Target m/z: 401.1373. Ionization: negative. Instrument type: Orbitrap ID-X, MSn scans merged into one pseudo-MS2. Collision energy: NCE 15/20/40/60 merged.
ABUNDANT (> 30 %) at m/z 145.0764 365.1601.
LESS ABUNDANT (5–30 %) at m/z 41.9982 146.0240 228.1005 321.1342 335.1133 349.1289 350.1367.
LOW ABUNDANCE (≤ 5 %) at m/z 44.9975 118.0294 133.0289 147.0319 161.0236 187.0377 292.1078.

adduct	[M+Cl]-
neutral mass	366.1692
formula	C20H22N4O3
fragments	365.1601 C20H21N4O3-, 350.1367 C19H18N4O3-, 349.1289 C19H17N4O3-, 335.1133 C18H15N4O3-, 41.9982 CNO-
diagnostic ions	41.9982 = cyanate
smiles	COc1ccc(Cc2n[nH]c(Nc3cc(C)cc(C)c3)nc2=O)cc1OC
